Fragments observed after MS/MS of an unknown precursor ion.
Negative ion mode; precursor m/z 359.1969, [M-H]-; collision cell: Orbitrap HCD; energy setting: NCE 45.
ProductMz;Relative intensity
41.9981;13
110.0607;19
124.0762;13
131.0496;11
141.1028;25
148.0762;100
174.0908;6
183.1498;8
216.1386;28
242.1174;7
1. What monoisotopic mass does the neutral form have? 360.2049
2. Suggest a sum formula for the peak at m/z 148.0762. C9H10NO-
3. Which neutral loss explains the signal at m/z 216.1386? C6H9NO3
4. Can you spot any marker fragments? 41.9981 = cyanate
5. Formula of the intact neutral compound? C20H28N2O4
6. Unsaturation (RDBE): 8
7. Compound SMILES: CC(C)N(C)C(=O)C1CCN(C(=O)CCc2ccc(C(=O)O)cc2)CC1
